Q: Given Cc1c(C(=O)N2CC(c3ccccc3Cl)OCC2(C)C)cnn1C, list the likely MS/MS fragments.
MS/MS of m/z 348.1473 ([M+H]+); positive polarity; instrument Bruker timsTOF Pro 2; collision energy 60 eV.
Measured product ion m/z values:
mass_to_charge: [82.029,95.061,96.069,101.039,102.046,117.058,122.072,123.056,125.016,126.034,127.042,137.015,145.053,162.011,178.029]
intensity: [588,61,91,30,30,33,36,999,40,74,86,28,71,316,36]
